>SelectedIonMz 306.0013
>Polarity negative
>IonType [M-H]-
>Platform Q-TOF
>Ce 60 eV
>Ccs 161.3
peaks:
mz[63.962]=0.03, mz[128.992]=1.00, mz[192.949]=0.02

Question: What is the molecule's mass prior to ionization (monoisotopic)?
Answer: 307.0081
Question: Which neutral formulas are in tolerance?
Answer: C11H11ClFNO4S (+1.4 ppm), C10H11FNO5PS (+2.0 ppm), C7H11ClFNO9 (-6.7 ppm), C15H2F5NO (+9.5 ppm); 70 CHNOPSFCl formulas within 10 ppm
Question: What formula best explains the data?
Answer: C11H11ClFNO4S
Question: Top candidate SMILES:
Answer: O=C(O)C1CCCN1S(=O)(=O)c1ccc(F)c(Cl)c1
